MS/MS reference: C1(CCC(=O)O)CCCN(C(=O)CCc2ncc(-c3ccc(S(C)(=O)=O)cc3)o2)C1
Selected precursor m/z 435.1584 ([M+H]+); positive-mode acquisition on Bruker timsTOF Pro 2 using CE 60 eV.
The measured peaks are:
96.0811:9[C6H10N+] 116.0624:9 119.0496:44[C8H7O+] 158.0605:12[C10H8NO+] 171.0686:12 173.0475:4 181.0326:100 183.0294:6 195.0475:4 236.0382:47[C11H10NO3S+] 238.0369:4 250.0531:9[C12H12NO3S+] 278.0486:4[C13H12NO4S+]
Ion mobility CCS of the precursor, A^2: 215.1
